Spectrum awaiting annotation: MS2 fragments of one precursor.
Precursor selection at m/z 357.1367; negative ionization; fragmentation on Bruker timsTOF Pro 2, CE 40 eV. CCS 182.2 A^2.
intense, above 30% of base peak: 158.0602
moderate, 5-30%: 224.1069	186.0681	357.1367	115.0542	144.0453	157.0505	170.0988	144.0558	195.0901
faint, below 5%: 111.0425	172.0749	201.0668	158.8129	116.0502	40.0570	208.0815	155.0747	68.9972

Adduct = [M-H]-
Neutral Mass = 358.1441
Fragments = 224.1069 C15H14NO-; 158.0602 C10H8NO-; 115.0542 C9H7-
Formula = C18H19FN4O3
Smiles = Nc1nnc(C23COCC2CN(C(=O)C2(c4ccccc4F)CC2)C3)o1
